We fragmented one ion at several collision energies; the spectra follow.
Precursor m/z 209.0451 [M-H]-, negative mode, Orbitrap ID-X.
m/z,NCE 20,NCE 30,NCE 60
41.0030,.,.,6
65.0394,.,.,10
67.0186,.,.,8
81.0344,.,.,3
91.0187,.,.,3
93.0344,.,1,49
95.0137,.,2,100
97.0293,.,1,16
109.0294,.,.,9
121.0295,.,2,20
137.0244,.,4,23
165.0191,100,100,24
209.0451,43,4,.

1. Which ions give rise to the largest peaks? 165.0191 C8H5O4-, 137.0244 C7H5O3-, 121.0295 C7H5O2-, 93.0344 C6H5O-, 65.0394 C5H5-
2. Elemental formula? C10H10O5
3. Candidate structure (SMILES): CC1OC(=O)c2c(O)cc(O)cc2C1O
